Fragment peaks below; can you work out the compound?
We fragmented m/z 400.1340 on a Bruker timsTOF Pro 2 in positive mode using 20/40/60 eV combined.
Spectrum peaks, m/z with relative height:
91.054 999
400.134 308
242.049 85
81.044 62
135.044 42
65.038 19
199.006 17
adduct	[M+H]+
formula	C20H21N3O4S
smiles	COC(=O)c1cccc(S(=O)(=O)N(C)Cc2cnn(Cc3ccccc3)c2)c1
